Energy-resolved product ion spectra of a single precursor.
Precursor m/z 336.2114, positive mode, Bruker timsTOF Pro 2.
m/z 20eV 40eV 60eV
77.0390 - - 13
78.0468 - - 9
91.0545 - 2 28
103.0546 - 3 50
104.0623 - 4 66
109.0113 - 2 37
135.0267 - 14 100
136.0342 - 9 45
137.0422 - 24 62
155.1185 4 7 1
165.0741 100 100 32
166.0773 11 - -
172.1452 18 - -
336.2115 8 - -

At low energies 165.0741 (C10H13S+) dominates the spectrum; 135.0267 (C8H7S+) does so at high energies.
1. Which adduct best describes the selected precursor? [M+H]+
2. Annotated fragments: 172.1452 C8H18N3O+, 165.0741 C10H13S+, 137.0422 C8H9S+, 136.0342 C8H8S+, 135.0267 C8H7S+, 109.0113 C6H5S+, 104.0623 C8H8+, 103.0546 C8H7+
3. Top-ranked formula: C18H29N3OS
4. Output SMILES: CCSc1ccc(C(C)NC(=O)N2CCC(CN(C)C)C2)cc1
